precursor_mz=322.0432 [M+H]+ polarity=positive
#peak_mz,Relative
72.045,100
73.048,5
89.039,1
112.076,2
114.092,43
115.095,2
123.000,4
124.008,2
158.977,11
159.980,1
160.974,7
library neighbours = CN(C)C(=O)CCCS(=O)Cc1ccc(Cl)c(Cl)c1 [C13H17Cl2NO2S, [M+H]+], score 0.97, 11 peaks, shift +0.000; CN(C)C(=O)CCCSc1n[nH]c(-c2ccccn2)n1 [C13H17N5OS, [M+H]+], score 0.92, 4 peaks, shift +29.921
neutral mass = 321.0357
formula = C13H17Cl2NO2S
fragments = 158.977 C7H5Cl2+; 123.000 C7H4Cl+; 114.092 C6H12NO+; 72.045 C3H6NO+
groups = amide, benzene ring, aryl chloride
smiles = C(c1cc(Cl)ccc1Cl)S(=O)CCCC(=O)N(C)C
instrument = Bruker timsTOF Pro 2
collision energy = 60 eV
ccs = 167.0
